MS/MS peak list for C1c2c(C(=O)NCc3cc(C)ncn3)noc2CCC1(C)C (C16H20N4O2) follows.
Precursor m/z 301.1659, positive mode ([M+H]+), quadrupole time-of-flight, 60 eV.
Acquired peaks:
77.039	41
79.055	31
80.050	100	C5H6N+
91.055	51
94.066	20	C6H8N+
95.062	81	C5H7N2+
105.071	19
107.061	29	C6H7N2+
108.069	31	C6H8N2+
122.072	53	C6H8N3+
123.079	57
178.087	33	C10H12NO2+
